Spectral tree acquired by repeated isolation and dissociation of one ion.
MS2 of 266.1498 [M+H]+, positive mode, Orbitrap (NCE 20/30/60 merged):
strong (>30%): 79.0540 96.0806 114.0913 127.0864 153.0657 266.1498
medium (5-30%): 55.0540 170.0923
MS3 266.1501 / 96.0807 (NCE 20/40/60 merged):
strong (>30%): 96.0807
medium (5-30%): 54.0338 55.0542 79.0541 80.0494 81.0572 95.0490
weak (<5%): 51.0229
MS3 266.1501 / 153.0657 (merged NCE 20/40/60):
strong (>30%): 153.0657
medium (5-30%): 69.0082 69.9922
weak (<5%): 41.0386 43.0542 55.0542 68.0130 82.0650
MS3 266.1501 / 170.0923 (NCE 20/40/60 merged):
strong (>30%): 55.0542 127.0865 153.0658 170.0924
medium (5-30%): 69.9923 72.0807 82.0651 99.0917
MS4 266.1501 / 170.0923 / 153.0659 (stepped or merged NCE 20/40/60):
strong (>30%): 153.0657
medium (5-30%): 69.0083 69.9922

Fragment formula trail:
C13H20N3O3+, minus C7H10N2O3 gives C6H10N+
C13H20N3O3+, minus C6H11NO gives C7H9N2O2+
C13H20N3O3+, minus C6H8O gives C7H12N3O2+, minus H3N gives C7H9N2O2+
formula	C13H19N3O3
smiles	CC(C)c1cc(NC(=O)NC2CC3CCC2O3)no1
